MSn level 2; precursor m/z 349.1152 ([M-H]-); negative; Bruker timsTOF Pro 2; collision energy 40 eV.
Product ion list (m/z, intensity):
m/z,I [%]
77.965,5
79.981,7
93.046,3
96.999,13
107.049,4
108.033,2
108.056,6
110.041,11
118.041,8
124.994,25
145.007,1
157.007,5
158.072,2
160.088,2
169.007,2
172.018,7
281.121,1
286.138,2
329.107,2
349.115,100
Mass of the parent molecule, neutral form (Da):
350.1213
Fragment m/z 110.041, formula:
C6H5FN-
Which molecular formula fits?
C16H19FN4O2S
Degrees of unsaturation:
9
Predicted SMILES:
NS(=O)(=O)c1cccnc1NCC1CCN(c2ccccc2F)C1
